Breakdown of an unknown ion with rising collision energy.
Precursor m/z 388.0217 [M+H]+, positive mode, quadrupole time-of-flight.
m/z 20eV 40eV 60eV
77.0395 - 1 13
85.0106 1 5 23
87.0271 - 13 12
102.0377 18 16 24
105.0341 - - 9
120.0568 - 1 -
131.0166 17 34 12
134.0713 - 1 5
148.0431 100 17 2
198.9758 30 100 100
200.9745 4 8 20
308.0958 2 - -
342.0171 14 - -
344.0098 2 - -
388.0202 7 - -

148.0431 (C5H10NO2S+) is most intense at low collision energy but is overtaken by 198.9758 (C8H8BrO+) at high collision energy.
Question: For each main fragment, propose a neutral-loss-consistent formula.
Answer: 342.0171 C14H17BrNO2S+, 198.9758 C8H8BrO+, 148.0431 C5H10NO2S+, 131.0166 C5H7O2S+, 102.0377 C4H8NS+, 87.0271 C4H7S+, 85.0106 C4H5S+, 77.0395 C6H5+
Question: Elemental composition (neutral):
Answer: C15H18BrNO4S
Question: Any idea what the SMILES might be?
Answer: COc1ccc(CCC(=O)NC2(C(=O)O)CCSC2)cc1Br
